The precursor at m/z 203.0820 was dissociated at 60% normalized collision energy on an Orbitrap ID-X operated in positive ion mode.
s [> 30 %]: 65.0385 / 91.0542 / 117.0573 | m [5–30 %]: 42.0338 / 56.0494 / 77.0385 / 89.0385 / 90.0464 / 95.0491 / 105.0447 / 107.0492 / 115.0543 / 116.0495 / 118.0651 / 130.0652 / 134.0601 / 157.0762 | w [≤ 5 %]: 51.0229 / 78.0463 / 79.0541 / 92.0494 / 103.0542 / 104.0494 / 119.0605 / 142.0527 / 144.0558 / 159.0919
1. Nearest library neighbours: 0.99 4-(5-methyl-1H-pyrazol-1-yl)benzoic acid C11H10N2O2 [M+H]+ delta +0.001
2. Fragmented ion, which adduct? [M+H]+
3. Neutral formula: C11H10N2O2
4. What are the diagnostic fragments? 77.0385 = phenyl
5. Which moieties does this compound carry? carboxylic acid, benzene ring, pyrazole
6. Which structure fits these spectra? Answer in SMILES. Cc1ccn(-c2ccc(C(=O)O)cc2)n1
